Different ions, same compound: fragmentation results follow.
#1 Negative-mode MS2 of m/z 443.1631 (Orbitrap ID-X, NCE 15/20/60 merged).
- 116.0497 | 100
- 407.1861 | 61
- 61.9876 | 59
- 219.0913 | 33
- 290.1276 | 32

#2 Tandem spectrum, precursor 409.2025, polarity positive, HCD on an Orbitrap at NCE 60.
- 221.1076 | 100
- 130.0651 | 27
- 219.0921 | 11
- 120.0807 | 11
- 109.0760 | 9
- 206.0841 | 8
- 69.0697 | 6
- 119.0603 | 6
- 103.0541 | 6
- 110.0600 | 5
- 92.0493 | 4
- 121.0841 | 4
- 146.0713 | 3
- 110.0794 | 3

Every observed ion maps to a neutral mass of 408.1937 from 443.1631 as [M+Cl]-, 408.1952 from 409.2025 as [M+H]+.
What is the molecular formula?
C26H24N4O
Annotate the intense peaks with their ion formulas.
from the [M+Cl]- precursor, 407.1861 C26H23N4O-, 290.1276 C18H16N3O-, 219.0913 C15H11N2-, 116.0497 C8H6N-
Elucidated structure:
O=C(CCn1ccc2ccccc21)NC(Cc1ccccc1)c1nc2ccccc2[nH]1
